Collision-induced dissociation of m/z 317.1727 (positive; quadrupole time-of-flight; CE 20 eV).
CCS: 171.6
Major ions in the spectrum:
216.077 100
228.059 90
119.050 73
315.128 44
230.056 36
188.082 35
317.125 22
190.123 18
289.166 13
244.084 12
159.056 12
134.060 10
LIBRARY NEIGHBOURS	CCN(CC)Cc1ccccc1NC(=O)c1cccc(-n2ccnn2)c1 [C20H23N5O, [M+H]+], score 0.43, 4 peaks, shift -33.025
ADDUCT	[M+H]+
FORMULA	C15H20N6O2
FRAGMENTS	244.084 C11H10N5O2+; 190.123 C12H16NO+; 159.056 C9H7N2O+; 134.060 C8H8NO+; 119.050 C8H7O+
SMILES	CCC(C)NC(=O)c1cccc(CNC(=O)Cn2cnnn2)c1
